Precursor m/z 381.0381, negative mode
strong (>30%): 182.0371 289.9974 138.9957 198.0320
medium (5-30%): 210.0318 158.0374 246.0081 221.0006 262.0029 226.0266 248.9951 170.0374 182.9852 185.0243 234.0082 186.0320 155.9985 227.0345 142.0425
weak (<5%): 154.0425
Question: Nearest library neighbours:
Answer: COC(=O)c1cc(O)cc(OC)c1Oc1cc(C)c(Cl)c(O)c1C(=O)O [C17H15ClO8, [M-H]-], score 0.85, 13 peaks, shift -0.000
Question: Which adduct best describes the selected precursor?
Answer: [M-H]-
Question: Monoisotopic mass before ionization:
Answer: 382.0455
Question: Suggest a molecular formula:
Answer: C17H15ClO8
Question: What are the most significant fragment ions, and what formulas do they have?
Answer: 289.9974 C14H7ClO5-, 262.0029 C13H7ClO4-, 246.0081 C13H7ClO3-, 182.9852 C8H4ClO3-, 155.9985 C7H5ClO2-, 138.9957 C7H4ClO-
Question: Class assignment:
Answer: Diphenylethers
Question: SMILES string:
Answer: COC(=O)c1cc(O)cc(OC)c1Oc1c(Cl)c(C)cc(O)c1C(=O)O
Question: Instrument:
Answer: Orbitrap ID-X
Question: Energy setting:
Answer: NCE 60%
